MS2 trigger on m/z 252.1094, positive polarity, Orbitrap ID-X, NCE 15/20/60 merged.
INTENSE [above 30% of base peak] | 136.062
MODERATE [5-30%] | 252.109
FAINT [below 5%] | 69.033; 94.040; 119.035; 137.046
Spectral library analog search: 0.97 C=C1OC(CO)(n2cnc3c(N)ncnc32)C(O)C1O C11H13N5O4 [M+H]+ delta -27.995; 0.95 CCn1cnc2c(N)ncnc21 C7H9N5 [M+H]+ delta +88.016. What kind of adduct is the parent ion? [M+H]+. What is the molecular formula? C10H13N5O3. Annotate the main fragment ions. 136.062 C5H6N5+; 119.035 C5H3N4+. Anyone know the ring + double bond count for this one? 7. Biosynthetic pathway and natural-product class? Carbohydrates > Nucleosides. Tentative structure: Nc1ncnc2c1ncn2C1OC(CO)CC1O. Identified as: Cordycepin. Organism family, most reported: Cordycipitaceae.
